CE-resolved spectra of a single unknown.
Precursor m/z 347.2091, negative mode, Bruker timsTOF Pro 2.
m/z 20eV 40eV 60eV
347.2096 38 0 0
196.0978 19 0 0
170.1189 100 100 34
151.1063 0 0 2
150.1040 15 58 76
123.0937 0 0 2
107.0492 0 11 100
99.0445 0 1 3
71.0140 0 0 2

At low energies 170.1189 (C9H16NO2-) dominates the spectrum; 107.0492 (C7H7O-) does so at high energies.
- So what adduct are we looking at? [M-H]-
- Assign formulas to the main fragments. 196.0978 C10H14NO3-, 170.1189 C9H16NO2-, 150.1040 C8H12N3-, 107.0492 C7H7O-
- So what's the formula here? C18H28N4O3
- Canonical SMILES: CC(C)Cc1ncc(NC(=O)NC(C)C2CC(C(=O)O)C2(C)C)cn1
